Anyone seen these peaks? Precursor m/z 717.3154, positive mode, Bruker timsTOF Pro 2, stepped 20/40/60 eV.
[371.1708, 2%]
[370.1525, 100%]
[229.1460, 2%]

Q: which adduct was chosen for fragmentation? [2M+Na]+. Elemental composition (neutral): C21H21N3O2.
